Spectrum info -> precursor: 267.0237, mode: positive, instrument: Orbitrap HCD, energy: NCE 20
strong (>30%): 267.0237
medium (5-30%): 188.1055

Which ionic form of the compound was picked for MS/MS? [M+H]+. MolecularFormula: C10H11BrN4. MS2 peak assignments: 188.1055 C10H12N4+. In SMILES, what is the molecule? Brc1c[nH]c(-c2nnc3n2CCCC3)c1.
